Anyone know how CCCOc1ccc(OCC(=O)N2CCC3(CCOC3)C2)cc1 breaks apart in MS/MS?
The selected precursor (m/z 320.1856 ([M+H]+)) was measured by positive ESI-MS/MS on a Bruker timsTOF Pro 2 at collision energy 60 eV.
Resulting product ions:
BIG PEAKS at m/z 82.065 [C5H8N+] 110.037 [C6H6O2+].
MID-SIZE PEAKS at m/z 81.034 [C5H5O+] 95.050 [C6H7O+] 96.081 [C6H10N+] 98.060 [C5H8NO+] 123.045 [C7H7O2+] 126.092 [C7H12NO+].
